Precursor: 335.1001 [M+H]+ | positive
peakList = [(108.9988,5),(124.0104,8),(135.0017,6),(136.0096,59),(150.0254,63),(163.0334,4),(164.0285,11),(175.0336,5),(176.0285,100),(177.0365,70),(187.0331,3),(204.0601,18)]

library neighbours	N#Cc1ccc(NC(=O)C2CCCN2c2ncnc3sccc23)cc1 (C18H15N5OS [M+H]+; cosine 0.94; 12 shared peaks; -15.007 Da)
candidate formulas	C15H10N8O2 (+0.5 ppm), C16H24Cl2OS (+1.0 ppm), C15H18N4OS2 (+1.9 ppm), C12H14ClF3N6 (+2.3 ppm), C16H21Cl2FO2 (+7.7 ppm); 90 CHNOPSFCl formulas within 10 ppm
formula	C15H18N4OS2
precursor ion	C15H19N4OS2+
smiles	O=C(C1CCCN1c1ncnc2ccsc12)N1CCSCC1
instrument	Bruker timsTOF Pro 2
collision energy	60 eV
ccs	174.8
